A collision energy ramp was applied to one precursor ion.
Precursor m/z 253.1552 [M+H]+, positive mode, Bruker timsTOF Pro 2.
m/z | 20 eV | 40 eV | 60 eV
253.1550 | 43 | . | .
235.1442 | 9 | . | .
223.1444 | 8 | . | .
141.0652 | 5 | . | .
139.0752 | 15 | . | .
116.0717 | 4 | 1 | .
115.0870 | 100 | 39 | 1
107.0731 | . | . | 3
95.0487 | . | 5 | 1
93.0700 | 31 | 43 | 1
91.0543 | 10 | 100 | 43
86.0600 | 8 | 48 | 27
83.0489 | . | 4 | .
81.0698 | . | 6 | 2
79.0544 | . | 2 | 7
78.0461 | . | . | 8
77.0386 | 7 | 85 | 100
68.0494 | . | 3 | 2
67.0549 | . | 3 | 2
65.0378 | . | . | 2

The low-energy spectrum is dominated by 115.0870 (C5H11N2O+), the high-energy spectrum by 77.0386 (C6H5+).
- Major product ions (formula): 139.0752 C8H11O2+; 115.0870 C5H11N2O+; 93.0700 C7H9+; 91.0543 C7H7+; 86.0600 C4H8NO+; 77.0386 C6H5+
- Provide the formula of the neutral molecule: C13H20N2O3
- Proposed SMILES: C12(CCOCC1)CC2C(=O)N1CC(C(=O)NC)C1
- Common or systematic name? N-methyl-1-{6-oxaspiro[2.5]octane-1-carbonyl}azetidine-3-carboxamide
